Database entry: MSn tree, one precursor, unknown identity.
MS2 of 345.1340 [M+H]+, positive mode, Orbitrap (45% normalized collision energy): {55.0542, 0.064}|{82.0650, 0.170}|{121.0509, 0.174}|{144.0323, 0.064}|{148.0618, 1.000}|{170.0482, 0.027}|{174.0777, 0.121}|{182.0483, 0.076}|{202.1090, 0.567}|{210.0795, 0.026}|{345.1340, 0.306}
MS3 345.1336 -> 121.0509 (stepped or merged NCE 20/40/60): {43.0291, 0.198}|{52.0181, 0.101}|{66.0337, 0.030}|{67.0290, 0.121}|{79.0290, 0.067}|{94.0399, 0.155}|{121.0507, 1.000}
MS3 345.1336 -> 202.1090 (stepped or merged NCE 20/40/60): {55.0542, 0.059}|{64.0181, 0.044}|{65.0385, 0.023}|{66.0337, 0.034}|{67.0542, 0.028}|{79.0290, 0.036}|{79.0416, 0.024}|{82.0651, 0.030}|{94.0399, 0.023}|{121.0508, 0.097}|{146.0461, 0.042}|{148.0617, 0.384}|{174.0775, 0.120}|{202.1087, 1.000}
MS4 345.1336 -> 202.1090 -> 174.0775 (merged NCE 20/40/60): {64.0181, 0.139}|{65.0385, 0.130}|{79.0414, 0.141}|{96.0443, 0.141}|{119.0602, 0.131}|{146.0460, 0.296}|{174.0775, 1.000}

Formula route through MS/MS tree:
C15H18ClN8+ -(C10H13ClN4)-> C5H5N4+
C15H18ClN8+ -(C5H6ClN3)-> C10H12N5+ -(C2H4)-> C8H8N5+
{"formula": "C15H17ClN8", "smiles": "CN(c1ncc(Cl)cn1)C1CCN(c2ccc3nncn3n2)CC1"}
